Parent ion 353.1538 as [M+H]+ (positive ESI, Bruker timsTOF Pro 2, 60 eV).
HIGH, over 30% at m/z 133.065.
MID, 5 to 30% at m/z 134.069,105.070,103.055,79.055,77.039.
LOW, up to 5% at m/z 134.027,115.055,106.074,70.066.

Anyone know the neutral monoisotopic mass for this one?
352.1457
Formula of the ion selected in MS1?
C17H25N2O4S+
What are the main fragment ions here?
133.065 C9H9O+, 105.070 C8H9+, 103.055 C8H7+
Which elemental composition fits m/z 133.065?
C9H9O+
Loss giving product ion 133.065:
C8H16N2O3S
Do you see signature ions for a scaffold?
77.039 = phenyl
So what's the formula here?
C17H24N2O4S
Degree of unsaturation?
7
functional_groups:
amide, sulfonamide, benzene ring, pyrrolidine
Inferred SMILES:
C(C)(C)NS(=O)(=O)C1CCN(C(=O)Cc2ccc3c(c2)CCO3)C1
Name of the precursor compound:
1-[2-(2,3-dihydro-1-benzofuran-5-yl)acetyl]-N-(propan-2-yl)pyrrolidine-3-sulfonamide
